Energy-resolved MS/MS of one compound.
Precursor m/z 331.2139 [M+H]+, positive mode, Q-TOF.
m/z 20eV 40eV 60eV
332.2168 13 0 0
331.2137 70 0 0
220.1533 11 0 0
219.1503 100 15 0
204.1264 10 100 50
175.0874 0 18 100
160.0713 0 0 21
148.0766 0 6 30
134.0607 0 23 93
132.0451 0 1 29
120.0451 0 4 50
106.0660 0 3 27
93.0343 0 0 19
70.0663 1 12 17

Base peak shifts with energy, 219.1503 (C13H19N2O+) first, then 175.0874 (C10H11N2O+) at the top of the ramp.
FRAGMENTS: 219.1503 C13H19N2O+; 204.1264 C12H16N2O+; 175.0874 C10H11N2O+; 148.0766 C9H10NO+; 134.0607 C8H8NO+; 132.0451 C8H6NO+; 120.0451 C7H6NO+; 106.0660 C7H8N+
FORMULA: C18H26N4O2
SMILES: CCOc1ccccc1N1CCN(Cc2noc(C(C)C)n2)CC1
